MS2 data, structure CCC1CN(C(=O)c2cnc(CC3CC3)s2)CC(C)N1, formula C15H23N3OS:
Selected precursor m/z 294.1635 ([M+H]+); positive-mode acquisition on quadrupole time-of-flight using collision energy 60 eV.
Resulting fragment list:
67.055; 3 "C5H7+" / 83.061; 3 "C4H7N2+" / 83.991; 4 "C3H2NS+" / 94.066; 100 "C6H8N+" / 94.996; 2 "C5H3S+" / 97.012; 2 / 98.006; 5 "C4H4NS+" / 105.057; 2 / 110.007; 2 "C5H4NS+" / 123.016; 2 "C6H5NS+" / 138.038; 88 "C7H8NS+" / 166.033; 6 "C8H8NOS+"
